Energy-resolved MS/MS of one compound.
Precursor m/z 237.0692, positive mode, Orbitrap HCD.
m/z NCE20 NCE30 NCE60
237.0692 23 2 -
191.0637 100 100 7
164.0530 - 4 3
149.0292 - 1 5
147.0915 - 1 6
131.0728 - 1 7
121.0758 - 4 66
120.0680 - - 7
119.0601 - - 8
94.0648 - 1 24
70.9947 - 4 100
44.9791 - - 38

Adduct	[M+H]+
Formula	C11H12N2O2S
Smiles	Cc1ccc(C)n1-c1nc(CC(=O)O)cs1
Name	2-[2-(2,5-dimethyl-1H-pyrrol-1-yl)-1,3-thiazol-4-yl]acetic acid
